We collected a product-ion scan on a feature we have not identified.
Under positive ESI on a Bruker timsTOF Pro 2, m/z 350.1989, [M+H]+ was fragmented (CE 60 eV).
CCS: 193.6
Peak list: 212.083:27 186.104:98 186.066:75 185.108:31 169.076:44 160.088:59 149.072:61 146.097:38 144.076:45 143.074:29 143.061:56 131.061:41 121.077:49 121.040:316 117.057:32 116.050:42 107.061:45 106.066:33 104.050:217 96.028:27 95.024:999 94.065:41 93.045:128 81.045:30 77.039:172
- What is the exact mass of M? 349.1903
- Which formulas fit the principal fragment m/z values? 121.040 C6H5N2O+, 104.050 C7H6N+, 95.024 C4H3N2O+
- Characteristic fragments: 77.039 = phenyl
- Top-ranked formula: C20H23N5O
- Please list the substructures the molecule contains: amide; benzene ring; pyrazole
- What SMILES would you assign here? CC(C)c1c(NC(=O)c2ccnn2C2CCC2)cnn1-c1ccccc1
